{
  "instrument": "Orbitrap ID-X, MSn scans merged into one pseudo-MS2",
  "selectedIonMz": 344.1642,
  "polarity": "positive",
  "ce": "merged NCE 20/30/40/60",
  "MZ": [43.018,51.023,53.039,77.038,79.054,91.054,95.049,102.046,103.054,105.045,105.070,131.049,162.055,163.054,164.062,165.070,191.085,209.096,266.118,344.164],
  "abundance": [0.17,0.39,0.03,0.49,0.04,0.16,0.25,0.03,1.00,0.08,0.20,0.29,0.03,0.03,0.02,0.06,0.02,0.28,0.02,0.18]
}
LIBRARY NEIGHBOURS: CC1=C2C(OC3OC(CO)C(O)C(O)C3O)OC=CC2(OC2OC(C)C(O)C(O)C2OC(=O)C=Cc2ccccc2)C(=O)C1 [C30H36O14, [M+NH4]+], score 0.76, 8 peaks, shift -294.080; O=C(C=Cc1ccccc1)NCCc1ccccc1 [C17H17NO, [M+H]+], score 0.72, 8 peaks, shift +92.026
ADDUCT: [M+H]+
NEUTRAL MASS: 343.1572
CANDIDATE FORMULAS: C13H19F2N7O2 (+0.3 ppm), C23H21NO2 (-0.9 ppm), C14H23FN5O2P (-1.2 ppm), C13H27F2N3OS2 (+1.6 ppm), C18H21F4NO (+2.9 ppm); 26 CHNOPSFCl formulas within 5 ppm
FORMULA: C23H21NO2
PRECURSOR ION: C23H22NO2+
DIAGNOSTIC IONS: 91.054 = benzyl/tropylium; 77.038 = phenyl
SMILES: CC(=O)c1cccc(NC(=O)c2ccccc2CCc2ccccc2)c1
